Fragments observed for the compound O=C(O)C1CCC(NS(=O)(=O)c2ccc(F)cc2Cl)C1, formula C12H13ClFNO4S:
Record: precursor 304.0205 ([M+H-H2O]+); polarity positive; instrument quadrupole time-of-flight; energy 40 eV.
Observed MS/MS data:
{"msms": [
  {"mz": 192.952, "intensity": 0.15},
  {"mz": 156.997, "intensity": 0.26},
  {"mz": 144.986, "intensity": 0.42},
  {"mz": 128.991, "intensity": 1.00},
  {"mz": 116.991, "intensity": 0.09},
  {"mz": 111.024, "intensity": 0.02},
  {"mz": 108.984, "intensity": 0.10}
]}
